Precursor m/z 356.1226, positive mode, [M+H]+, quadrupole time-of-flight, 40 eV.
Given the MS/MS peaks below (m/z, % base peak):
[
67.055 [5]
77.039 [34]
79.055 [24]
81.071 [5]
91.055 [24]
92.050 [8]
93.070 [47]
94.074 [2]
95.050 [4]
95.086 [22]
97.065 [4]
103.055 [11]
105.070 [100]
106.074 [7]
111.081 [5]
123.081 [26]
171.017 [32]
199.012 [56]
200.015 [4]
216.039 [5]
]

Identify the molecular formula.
C16H16F3N3O3
Which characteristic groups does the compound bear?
amide; alcohol; nitrile; pyridine; trifluoromethyl
Structure, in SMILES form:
N#Cc1cc(C(=O)NC2CC(O)C23CCOCC3)cnc1C(F)(F)F
